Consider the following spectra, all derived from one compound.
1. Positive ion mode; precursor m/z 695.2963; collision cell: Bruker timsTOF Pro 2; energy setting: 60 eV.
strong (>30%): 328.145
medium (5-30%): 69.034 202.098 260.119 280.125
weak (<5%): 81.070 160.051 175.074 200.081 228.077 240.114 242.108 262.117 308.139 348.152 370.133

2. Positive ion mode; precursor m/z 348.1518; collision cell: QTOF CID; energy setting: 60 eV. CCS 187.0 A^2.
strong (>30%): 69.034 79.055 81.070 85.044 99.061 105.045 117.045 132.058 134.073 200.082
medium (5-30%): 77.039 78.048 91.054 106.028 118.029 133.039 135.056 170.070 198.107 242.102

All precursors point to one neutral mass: 347.1445 from 695.2963 as [2M+H]+, 347.1445 from 348.1518 as [M+H]+.
Give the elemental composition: C18H19F2N3O2
Major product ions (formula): from the [M+H]+ precursor, 117.045 C7H5N2+, 85.044 C5H6F+, 81.070 C6H9+, 77.039 C6H5+, 69.034 C4H5O+
What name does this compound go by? N-[3-(5-cyclopropyl-1,2,4-oxadiazol-3-yl)phenyl]-2-(2,2-difluorocyclopentyl)acetamide
Translate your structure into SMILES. O=C(CC1CCCC1(F)F)Nc1cccc(-c2noc(C3CC3)n2)c1
